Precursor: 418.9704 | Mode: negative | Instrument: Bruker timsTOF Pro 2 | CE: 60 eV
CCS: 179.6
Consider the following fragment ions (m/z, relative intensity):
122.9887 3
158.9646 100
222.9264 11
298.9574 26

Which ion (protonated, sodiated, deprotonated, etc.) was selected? [M-H]-
Candidate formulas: C15H14Cl2N2O4S2 (+1.1 ppm), C12H5N8O6PS (-3.2 ppm), C12H11ClFN6O2PS2 (-4.4 ppm); 291 CHNOPSFCl formulas within 10 ppm
Identify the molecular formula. C15H14Cl2N2O4S2
Fragment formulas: 222.9264 C6H3Cl2NO2S-
What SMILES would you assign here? O=S(=O)(Nc1cc(Cl)ccc1Cl)c1cccc(S(=O)(=O)NC2CC2)c1
